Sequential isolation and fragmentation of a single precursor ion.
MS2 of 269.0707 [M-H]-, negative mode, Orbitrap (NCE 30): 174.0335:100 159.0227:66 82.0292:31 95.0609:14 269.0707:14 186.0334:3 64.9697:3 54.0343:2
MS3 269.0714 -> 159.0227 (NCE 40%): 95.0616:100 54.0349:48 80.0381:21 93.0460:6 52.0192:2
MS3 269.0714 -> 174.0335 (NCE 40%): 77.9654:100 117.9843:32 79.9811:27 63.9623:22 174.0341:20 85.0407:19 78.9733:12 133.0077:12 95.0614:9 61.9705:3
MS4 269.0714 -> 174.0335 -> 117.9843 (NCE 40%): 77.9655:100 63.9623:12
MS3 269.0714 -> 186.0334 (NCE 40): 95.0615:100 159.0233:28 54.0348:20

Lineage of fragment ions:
C10H13N4O3S- -(C5H6N2O)-> C5H7N2O2S-
C10H13N4O3S- -(C5H5NO)-> C5H8N3O2S-
C10H13N4O3S- -(C4H5NO)-> C6H8N3O2S-
1. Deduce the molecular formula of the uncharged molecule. C10H14N4O3S
2. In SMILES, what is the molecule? Cc1nn(C)cc1S(=O)(=O)NCc1ocnc1C
